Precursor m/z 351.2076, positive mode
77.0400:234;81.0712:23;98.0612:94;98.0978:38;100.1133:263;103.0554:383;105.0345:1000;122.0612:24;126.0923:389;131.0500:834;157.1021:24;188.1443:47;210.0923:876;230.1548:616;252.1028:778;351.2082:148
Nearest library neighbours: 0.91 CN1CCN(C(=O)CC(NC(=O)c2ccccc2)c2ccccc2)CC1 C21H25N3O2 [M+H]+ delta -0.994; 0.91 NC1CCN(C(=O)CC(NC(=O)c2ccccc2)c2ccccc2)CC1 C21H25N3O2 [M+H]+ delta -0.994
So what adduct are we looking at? [M+H]+
Monoisotopic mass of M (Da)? 350.1994
Formula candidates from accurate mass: C16H32Cl2N4 (-0.2 ppm), C22H26N2O2 (+2.6 ppm), C15H31FN4S2 (+8.3 ppm); 32 CHNOPSFCl formulas within 10 ppm
Top-ranked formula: C22H26N2O2
Product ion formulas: 252.1028 C16H14NO2+, 230.1548 C15H20NO+, 210.0923 C14H12NO+, 131.0500 C9H7O+, 105.0345 C7H5O+
Propose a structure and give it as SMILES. C=C(C)CN(CC)C(=O)CC(NC(=O)c1ccccc1)c1ccccc1
Instrument: Bruker timsTOF Pro 2
CE: 20/40/60 eV combined
CCS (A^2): 189.8
